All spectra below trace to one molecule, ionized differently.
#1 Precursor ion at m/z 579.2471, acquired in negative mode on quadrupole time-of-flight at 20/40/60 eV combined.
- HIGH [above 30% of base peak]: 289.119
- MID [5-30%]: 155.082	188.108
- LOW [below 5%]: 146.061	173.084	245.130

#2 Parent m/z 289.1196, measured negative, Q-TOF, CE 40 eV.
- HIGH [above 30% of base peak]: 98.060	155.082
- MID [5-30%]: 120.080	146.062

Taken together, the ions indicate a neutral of 290.1272 from 579.2471 as [2M-H]-; 290.1269 from 289.1196 as [M-H]-.
Which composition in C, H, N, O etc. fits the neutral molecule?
C15H18N2O4
Assigned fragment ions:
from the [M-H]- precursor, 155.082 C7H11N2O2-; 146.062 C9H8NO-; 120.080 C8H10N-; 98.060 C5H8NO-
Best-matching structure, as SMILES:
CNC(=O)C1(C(=O)N(C)Cc2ccc(C(=O)O)cc2)CC1
